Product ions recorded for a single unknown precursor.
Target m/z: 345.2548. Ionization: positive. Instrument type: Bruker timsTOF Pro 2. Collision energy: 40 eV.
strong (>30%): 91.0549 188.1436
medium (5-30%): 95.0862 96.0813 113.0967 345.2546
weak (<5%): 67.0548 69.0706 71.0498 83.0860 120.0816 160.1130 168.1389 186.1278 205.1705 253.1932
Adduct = [M+H]+
Formula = C21H32N2O2
Name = N-[1-(1-benzylpyrrolidin-3-yl)ethyl]-4-ethyloxane-4-carboxamide
Smiles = CCC1(C(=O)NC(C)C2CCN(Cc3ccccc3)C2)CCOCC1
